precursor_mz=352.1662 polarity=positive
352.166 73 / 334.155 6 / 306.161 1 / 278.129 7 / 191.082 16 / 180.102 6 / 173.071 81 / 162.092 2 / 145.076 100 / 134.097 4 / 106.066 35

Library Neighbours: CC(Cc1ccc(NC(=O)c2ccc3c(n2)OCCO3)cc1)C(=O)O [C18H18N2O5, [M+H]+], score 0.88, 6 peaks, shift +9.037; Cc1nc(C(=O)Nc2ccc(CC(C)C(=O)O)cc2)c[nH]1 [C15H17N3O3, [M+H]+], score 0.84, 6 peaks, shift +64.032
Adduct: [M+H]+
Candidate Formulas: C14H26ClF4NO2 (+0.3 ppm), C20H21N3O3 (+1.8 ppm), C17H25ClF3NO (+3.6 ppm), C14H23F2N3O5 (-4.7 ppm); 53 CHNOPSFCl formulas within 10 ppm
Formula: C20H21N3O3
Fragments: 334.155 C20H20N3O2+; 278.129 C17H16N3O+; 173.071 C10H9N2O+; 145.076 C9H9N2+; 106.066 C7H8N+
Smiles: n1(C)nc(CC(=O)Nc2ccc(CC(C)C(=O)O)cc2)c2ccccc21
Instrument: Bruker timsTOF Pro 2
Collision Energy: 20 eV
Ccs: 186.5
